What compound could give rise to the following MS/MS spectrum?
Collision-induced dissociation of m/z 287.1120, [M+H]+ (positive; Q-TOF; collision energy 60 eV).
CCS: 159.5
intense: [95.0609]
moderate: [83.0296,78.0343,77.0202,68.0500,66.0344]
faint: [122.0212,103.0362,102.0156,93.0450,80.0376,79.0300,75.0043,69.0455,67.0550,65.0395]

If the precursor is [M+H]+, then M = 287.1120 - 1.0073 = 286.1047 Da.
Mass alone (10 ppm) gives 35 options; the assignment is C12H13F3N4O, error +2.0 ppm, RDBE 7.
Interpreting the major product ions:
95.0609 C5H7N2+, loss of C7H7F3N2O
83.0296 C5H4F+, loss of C7H10F2N4O
78.0343 C5H4N+, loss of C7H10F3N3O
77.0202 C3H3F2+, loss of C9H11FN4O
66.0344 C4H4N+, loss of C8H10F3N3O
Observed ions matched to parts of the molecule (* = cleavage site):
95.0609 *Cn1ccc(C)n1
Final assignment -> 5-[(3-methyl-1H-pyrazol-1-yl)methyl]-3-[1-(trifluoromethyl)cyclobutyl]-1,2,4-oxadiazole, C12H13F3N4O, Cc1ccn(Cc2nc(C3(C(F)(F)F)CCC3)no2)n1
Isomers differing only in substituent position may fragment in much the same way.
